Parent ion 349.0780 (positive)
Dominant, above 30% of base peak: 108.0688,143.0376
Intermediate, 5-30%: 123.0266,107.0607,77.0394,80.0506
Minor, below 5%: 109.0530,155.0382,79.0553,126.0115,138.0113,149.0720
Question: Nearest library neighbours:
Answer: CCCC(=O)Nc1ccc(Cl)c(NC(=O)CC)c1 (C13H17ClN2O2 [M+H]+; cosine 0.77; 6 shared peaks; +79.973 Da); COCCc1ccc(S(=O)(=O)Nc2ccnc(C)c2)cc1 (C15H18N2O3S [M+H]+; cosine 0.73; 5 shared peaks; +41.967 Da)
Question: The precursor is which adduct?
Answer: [M+H]+
Question: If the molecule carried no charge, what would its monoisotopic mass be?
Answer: 348.0699
Question: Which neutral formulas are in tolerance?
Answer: C17H17ClN2O2S (+2.3 ppm), C13H7F3N8O (+3.5 ppm), C20H13FN2OS (-7.3 ppm); 115 CHNOPSFCl formulas within 10 ppm
Question: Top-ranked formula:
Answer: C17H17ClN2O2S
Question: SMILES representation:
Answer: CCC(=O)Nc1ccc(Cl)c(NC(=O)CSc2ccccc2)c1
Question: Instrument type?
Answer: Bruker timsTOF Pro 2
Question: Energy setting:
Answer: 60 eV
Question: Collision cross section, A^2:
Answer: 182.1
